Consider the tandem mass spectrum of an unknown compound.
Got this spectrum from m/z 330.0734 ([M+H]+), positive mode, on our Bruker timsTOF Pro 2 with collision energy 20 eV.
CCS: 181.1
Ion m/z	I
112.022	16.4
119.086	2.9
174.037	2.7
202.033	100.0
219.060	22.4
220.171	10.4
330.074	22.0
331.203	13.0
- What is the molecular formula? C16H15N3OS2
- Assigned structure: Cc1nc(-c2cccc(C(=O)NC(C)c3nccs3)c2)cs1
